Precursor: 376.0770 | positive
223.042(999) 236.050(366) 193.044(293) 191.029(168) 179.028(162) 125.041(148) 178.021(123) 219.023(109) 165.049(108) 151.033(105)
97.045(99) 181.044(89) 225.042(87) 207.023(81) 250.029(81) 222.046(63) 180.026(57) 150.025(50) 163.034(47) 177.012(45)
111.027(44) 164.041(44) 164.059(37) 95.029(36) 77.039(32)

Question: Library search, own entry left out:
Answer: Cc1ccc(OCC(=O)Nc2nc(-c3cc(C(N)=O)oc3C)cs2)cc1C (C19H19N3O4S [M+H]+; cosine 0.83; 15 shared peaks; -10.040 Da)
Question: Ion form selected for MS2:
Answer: [M+H]+
Question: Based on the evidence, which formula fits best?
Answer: C17H14FN3O4S
Question: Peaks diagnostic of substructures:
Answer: 77.039 = phenyl
Question: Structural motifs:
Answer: amide; benzene ring; furan; thiazole; aryl fluoride
Question: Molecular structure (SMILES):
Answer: Cc1oc(C(N)=O)cc1-c1csc(NC(=O)COc2ccccc2F)n1
Question: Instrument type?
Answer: Bruker timsTOF Pro 2
Question: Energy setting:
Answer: 40 eV
Question: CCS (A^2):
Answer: 191.1
